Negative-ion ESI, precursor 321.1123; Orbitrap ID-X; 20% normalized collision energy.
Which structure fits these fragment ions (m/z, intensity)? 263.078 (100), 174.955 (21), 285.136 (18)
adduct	[M+Cl]-
candidate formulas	C15H18N4O2 (-0.3 ppm), C8H18N10S (-2.7 ppm), C10H21F3N4S (-3.5 ppm), C14H22O6 (+4.4 ppm); 12 CHNOPSFCl formulas within 5 ppm
formula	C15H18N4O2
fragments	285.136 C15H17N4O2-
smiles	Cc1ccc(C(N)=O)cc1NC(=O)c1cnn(C(C)C)c1
